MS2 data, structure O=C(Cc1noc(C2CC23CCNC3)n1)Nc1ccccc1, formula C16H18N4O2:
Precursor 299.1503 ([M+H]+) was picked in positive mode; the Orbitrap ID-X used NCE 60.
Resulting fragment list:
MZ & int \\
55.018 & 29 \\
56.013 & 14 \\
67.054 & 4 \\
70.065 & 12 \\
77.038 & 4 \\
79.054 & 4 \\
82.065 & 7 \\
92.049 & 7 \\
94.065 & 100 \\
95.049 & 13 \\
97.039 & 4 \\
104.049 & 4 \\
106.065 & 6 \\
109.039 & 5 \\
111.055 & 5 \\
120.044 & 5 \\
127.050 & 13 \\
131.060 & 6 \\
132.044 & 5 \\
212.082 & 11 \\
